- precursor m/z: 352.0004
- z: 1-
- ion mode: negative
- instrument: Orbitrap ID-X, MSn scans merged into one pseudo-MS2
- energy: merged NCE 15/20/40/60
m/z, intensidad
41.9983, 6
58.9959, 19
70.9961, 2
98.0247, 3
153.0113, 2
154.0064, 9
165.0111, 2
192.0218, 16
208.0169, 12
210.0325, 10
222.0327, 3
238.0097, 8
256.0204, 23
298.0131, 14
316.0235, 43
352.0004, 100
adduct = [M+Cl]-
neutral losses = ClH (hydrogen chloride) to 316.0235
formula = C13H16ClNO2S2
smiles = O=C(NCC1(O)CSCCSC1)c1cccc(Cl)c1
